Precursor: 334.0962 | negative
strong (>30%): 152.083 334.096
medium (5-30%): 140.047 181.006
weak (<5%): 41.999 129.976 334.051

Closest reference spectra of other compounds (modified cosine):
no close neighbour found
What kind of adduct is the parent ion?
[M-H]-
Candidate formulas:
C14H20ClF2N3S (+0.1 ppm), C16H18ClN3O3 (-0.6 ppm), C10H21F3N3O2PS (-2.8 ppm); 32 CHNOPSFCl formulas within 5 ppm
Deduce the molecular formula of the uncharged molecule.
C16H18ClN3O3
Calculated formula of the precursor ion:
C16H17ClN3O3-
Structure, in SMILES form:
Cc1nn(C)c(C)c1C(=O)NC(CC(=O)O)c1cccc(Cl)c1
MS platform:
Orbitrap ID-X
Energy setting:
NCE 20
